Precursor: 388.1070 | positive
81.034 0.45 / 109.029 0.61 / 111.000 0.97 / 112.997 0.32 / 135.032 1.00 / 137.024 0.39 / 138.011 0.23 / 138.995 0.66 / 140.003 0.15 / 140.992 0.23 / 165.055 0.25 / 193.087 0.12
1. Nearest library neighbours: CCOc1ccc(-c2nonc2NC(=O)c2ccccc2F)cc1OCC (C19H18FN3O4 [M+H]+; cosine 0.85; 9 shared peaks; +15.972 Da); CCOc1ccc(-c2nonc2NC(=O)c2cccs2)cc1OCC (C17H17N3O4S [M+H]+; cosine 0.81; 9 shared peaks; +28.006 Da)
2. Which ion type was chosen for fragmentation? [M+H]+
3. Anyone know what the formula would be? C19H18ClN3O4
4. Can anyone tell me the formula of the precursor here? C19H19ClN3O4+
5. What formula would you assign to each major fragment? 138.995 C7H4ClO+, 138.011 C7H5ClN+, 111.000 C6H4Cl+
6. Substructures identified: amide; benzene ring; aryl chloride
7. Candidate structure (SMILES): CCOc1ccc(-c2nonc2NC(=O)c2ccc(Cl)cc2)cc1OCC
8. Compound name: 4-chloro-N-[4-(3,4-diethoxyphenyl)-1,2,5-oxadiazol-3-yl]benzamide
9. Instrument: Bruker timsTOF Pro 2
10. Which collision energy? 60 eV
11. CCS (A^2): 194.6
